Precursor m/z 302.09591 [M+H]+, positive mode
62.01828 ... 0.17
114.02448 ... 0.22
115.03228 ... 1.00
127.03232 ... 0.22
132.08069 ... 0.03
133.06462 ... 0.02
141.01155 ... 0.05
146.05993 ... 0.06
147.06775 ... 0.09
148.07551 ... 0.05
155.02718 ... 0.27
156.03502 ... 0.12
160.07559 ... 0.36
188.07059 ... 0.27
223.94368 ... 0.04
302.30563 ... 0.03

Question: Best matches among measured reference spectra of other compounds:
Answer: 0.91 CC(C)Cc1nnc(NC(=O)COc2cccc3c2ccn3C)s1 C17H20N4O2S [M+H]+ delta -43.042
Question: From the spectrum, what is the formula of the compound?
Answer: C15H15N3O2S
Question: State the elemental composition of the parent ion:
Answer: C15H16N3O2S+
Question: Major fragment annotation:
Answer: 188.07059 C11H10NO2+, 160.07559 C10H10NO+, 156.03502 C6H8N2OS+, 155.02718 C6H7N2OS+, 147.06775 C9H9NO+, 127.03232 C5H7N2S+, 115.03228 C4H7N2S+, 114.02448 C4H6N2S+
Question: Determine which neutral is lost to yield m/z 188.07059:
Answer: C4H6N2S
Question: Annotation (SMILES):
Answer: Cc1cnc(NC(=O)COc2cccc3c2ccn3C)s1
Question: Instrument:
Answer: Orbitrap ID-X
Question: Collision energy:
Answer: NCE 30%
